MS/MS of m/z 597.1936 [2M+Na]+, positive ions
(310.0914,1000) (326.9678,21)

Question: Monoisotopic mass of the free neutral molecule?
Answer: 287.1018
Question: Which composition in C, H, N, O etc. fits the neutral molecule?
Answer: C13H13N5O3
Question: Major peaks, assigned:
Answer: 310.0914 C13H13N5NaO3+
Question: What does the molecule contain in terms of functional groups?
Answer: methoxy; benzene ring
Question: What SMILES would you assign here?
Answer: COc1cccc(-c2noc(Cn3ncn(C)c3=O)n2)c1
Question: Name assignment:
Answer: 1-{[3-(3-methoxyphenyl)-1,2,4-oxadiazol-5-yl]methyl}-4-methyl-4,5-dihydro-1H-1,2,4-triazol-5-one
Question: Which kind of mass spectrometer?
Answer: Bruker timsTOF Pro 2
Question: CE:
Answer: 60 eV
Question: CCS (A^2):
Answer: 213.3
